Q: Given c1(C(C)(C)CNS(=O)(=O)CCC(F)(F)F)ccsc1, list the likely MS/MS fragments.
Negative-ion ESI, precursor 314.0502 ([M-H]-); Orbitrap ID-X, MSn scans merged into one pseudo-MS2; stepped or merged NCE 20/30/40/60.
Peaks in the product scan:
strong (>30%): 63.9623 64.9701 125.0430 154.0694 218.0308
medium (5-30%): 48.9752 56.9803 82.9961 200.0208 314.0496
weak (<5%): 82.9603 294.0431
